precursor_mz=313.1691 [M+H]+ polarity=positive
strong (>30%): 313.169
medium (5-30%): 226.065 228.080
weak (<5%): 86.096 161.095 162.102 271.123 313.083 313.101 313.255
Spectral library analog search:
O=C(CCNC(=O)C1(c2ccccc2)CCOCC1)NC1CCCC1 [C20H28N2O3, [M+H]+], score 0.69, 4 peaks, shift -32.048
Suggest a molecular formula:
C14H24N4O2S
Assigned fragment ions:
228.080 C9H14N3O2S+, 226.065 C9H12N3O2S+
Functional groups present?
tertiary amine, sulfonamide, pyridine, piperazine
Q: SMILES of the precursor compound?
CCNS(=O)(=O)c1cccnc1N1CCN(C(C)C)CC1
Best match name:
N-ethyl-2-(4-isopropyl-1-piperazinyl)-3-pyridinesulfonamide
Instrument:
Orbitrap ID-X
Collision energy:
NCE 20%
